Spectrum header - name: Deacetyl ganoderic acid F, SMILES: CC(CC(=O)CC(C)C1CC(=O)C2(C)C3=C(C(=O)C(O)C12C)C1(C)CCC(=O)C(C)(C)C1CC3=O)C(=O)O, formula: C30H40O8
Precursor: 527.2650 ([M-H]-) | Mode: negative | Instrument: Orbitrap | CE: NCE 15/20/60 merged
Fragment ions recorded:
strong (>30%): 509.254 [C30H37O7-] 435.217 [C27H31O5-] 301.144 [C18H21O4-]
medium (5-30%): 299.164 [C19H23O3-] 479.207 [C28H31O7-] 189.128 [C13H17O-] 465.264 [C29H37O5-] 343.154 [C20H23O5-] 59.013 [C2H3O2-]
weak (<5%): 288.136 [C17H20O4-] 273.149 [C17H21O3-] 272.141 [C17H20O3-]
